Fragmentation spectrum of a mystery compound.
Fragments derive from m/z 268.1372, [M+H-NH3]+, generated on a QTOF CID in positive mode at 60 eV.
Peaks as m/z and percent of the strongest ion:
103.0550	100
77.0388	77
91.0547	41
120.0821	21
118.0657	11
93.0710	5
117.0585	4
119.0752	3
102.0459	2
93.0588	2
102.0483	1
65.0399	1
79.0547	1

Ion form [M+H-NH3]+; neutral M computed as 268.1372 + 16.0193 = 284.1565.
Accurate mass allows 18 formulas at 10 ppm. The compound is C14H24N2O2S (+2.2 ppm, 4 rings plus double bonds).
Assigned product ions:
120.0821 C8H10N+, loss of C6H12O2S
118.0657 C8H8N+, loss of C6H14O2S
117.0585 C8H7N+, loss of C6H15O2S
103.0550 C8H7+, loss of C6H15NO2S
93.0710 C7H9+, loss of C7H13NO2S
91.0547 C7H7+, loss of C7H15NO2S; benzyl/tropylium
77.0388 C6H5+, loss of C8H17NO2S; phenyl
Fragment-to-structure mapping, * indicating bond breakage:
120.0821 *CC(N)c1ccccc1
118.0657 *CC(N)c1ccccc1
117.0585 *NCC(*)c1ccccc1
103.0550 *CC(*)c1ccccc1
This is N-(2-amino-2-phenylethyl)-3,3-dimethylbutane-1-sulfonamide (C14H24N2O2S): CC(C)(C)CCS(=O)(=O)NCC(N)c1ccccc1
